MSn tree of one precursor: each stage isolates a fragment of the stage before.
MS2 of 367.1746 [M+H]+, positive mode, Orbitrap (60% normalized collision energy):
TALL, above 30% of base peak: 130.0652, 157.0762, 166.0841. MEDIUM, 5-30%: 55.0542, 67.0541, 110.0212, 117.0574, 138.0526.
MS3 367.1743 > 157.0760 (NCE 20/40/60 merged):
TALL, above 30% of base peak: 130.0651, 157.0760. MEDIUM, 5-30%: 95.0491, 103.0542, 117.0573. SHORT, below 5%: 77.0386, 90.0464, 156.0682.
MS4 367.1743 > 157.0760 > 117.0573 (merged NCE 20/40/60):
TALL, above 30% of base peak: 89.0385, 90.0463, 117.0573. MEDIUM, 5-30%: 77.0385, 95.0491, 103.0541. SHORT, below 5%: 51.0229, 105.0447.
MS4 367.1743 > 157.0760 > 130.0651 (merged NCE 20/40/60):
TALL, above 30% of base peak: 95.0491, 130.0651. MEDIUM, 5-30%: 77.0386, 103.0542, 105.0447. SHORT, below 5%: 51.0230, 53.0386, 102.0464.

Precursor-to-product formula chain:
C18H22F3N4O+ -(C8H13F3N2O)-> C10H9N2+ -(C2H2N)-> C8H7N+
C18H22F3N4O+ -(C8H13F3N2O)-> C10H9N2+ -(CHN)-> C9H8N+
{"formula": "C18H21F3N4O", "smiles": "O=C(NCc1ccccc1-n1cccn1)C1CCCN(CC(F)(F)F)C1"}
